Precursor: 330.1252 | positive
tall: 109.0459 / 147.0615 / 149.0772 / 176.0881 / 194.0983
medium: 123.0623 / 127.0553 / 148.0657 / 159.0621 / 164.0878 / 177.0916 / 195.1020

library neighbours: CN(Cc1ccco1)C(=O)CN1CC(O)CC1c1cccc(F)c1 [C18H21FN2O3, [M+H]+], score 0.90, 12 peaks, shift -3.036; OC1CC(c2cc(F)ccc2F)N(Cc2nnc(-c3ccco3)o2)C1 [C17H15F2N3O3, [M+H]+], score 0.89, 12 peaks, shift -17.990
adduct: [M+H]+
candidate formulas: C17H16FN3O3 (+1.1 ppm), C14H17F2N3O4 (-2.4 ppm), C17H19N3O2S (-5.7 ppm), C10H13F2N9O2 (+5.8 ppm), C14H20FN3O3S (-9.2 ppm); 56 CHNOPSFCl formulas within 10 ppm
formula: C17H16FN3O3
fragments: 194.0983 C11H13FNO+, 176.0881 C11H11FN+, 149.0772 C10H10F+, 147.0615 C10H8F+, 109.0459 C7H6F+
diagnostic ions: 109.0459 = fluorobenzyl
smiles: OC1CC(c2cccc(F)c2)N(Cc2nnc(-c3ccco3)o2)C1
instrument: Bruker timsTOF Pro 2
collision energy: 40 eV
ccs: 178.3
